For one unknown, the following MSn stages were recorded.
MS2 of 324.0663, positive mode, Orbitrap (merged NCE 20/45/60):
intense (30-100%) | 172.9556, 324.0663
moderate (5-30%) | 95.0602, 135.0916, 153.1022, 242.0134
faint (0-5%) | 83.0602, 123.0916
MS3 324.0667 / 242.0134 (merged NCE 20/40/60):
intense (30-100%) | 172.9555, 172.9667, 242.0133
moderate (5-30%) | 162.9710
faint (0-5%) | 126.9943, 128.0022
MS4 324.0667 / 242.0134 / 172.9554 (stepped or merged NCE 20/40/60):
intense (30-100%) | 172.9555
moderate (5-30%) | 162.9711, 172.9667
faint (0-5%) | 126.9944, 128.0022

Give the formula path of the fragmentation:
C15H16Cl2N3O+, minus C4H6N2 gives C11H10Cl2NO+, minus C4H7N gives C7H3Cl2O+
Adduct	[M+H]+
Formula	C15H15Cl2N3O
Smiles	Cc1cnn(CC2CN(C(=O)c3cc(Cl)cc(Cl)c3)C2)c1
